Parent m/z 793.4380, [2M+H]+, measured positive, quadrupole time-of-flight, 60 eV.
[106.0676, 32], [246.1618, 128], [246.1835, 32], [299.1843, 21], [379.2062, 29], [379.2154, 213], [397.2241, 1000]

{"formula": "C22H28N4O3", "precursor_ion": "C44H57N8O6+", "smiles": "Cc1ccncc1CC(=O)NCC1(O)CCN(C(=O)Cc2cnccc2C)CC1"}
